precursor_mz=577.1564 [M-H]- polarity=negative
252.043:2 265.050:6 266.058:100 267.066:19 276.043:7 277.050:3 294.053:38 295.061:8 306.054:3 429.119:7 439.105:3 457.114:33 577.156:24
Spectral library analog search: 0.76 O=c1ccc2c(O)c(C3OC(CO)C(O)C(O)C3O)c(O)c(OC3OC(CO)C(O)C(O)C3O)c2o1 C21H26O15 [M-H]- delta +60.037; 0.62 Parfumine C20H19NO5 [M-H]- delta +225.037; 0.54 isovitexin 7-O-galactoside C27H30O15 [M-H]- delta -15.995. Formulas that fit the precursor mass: C27H30O14 (+0.2 ppm), C22H30F4O13 (+2.5 ppm), C34H23N6O2P (+2.9 ppm); 399 CHNOPSFCl formulas within 5 ppm. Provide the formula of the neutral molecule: C27H30O14. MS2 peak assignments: 457.114 C23H21O10-; 429.119 C22H21O9-; 295.061 C17H11O5-; 294.053 C17H10O5-; 276.043 C17H8O4-; 267.066 C16H11O4-; 266.058 C16H10O4-; 265.050 C16H9O4-. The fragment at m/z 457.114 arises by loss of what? C4H8O4. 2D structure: O=c1c(-c2ccc(OC3OC(CO)C(O)C(O)C3O)cc2)coc2c(C3OC(CO)C(O)C(O)C3O)c(O)ccc12. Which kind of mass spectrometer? Orbitrap ID-X. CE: stepped or merged NCE 20/45/60.
